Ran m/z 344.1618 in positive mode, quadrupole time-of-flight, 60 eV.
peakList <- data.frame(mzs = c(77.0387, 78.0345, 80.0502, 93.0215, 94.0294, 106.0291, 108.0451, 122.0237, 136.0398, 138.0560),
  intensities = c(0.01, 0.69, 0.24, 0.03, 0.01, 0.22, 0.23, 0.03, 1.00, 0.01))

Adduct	[M+H]+
Precursor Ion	C18H22N3O4+
Fragments	136.0398 C7H6NO2+, 108.0451 C6H6NO+, 106.0291 C6H4NO+, 93.0215 C5H3NO+, 80.0502 C5H6N+, 78.0345 C5H4N+
Formula	C18H21N3O4
Rdbe	10
Groups	ester; amide; methoxy; pyridine; piperidine
Name	methyl 1-[1-(2-methoxypyridine-3-carbonyl)piperidin-4-yl]-1H-pyrrole-2-carboxylate
Smiles	COC(=O)c1cccn1C1CCN(C(=O)c2cccnc2OC)CC1
